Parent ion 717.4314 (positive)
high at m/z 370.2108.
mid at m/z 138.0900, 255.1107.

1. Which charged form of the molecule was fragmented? [2M+Na]+
2. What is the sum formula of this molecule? C19H29N3O3
3. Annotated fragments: 370.2108 C19H29N3NaO3+; 255.1107 C13H16N2NaO2+; 138.0900 C6H13NNaO+
4. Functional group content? alcohol, methoxy, aniline nitrogen, urea, benzene ring, piperidine, pyrrolidine
5. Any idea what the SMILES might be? N1(c2cccc(OC)c2)CCCC(NC(=O)N2CCC(C)C2CO)C1
6. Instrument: Bruker timsTOF Pro 2
7. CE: 20/40/60 eV combined
8. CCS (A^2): 257.5
